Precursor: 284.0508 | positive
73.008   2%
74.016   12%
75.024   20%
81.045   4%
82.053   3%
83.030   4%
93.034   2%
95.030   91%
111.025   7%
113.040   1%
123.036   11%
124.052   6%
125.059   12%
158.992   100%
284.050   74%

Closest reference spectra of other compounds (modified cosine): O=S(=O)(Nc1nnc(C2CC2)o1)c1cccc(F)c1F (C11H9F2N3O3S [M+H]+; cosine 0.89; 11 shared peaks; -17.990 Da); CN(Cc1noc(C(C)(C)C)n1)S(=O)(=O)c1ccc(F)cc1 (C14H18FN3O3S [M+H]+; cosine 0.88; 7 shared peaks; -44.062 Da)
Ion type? [M+H]+
Formula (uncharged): C11H10FN3O3S
Fragment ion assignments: 158.992 C6H4FO2S+, 95.030 C6H4F+
Annotated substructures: sulfonamide, benzene ring, aryl fluoride
Propose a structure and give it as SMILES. n1nc(C2CC2)oc1NS(=O)(=O)c1ccccc1F
Instrument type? Bruker timsTOF Pro 2
CE: stepped 20/40/60 eV
